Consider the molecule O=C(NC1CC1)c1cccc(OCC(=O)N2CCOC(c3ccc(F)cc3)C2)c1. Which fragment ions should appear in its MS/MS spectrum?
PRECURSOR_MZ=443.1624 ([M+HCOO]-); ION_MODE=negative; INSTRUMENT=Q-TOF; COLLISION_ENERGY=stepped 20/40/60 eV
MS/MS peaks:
30-100%:
133.029 [C8H5O2-], 216.067 [C12H10NO3-]
5-30%:
176.072 [C10H10NO2-], 397.158 [C22H22FN2O4-]
0-5%:
137.040 [C8H6FO-], 161.024 [C9H5O3-], 188.071 [C11H10NO2-], 443.162
Ion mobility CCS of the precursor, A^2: 204.2
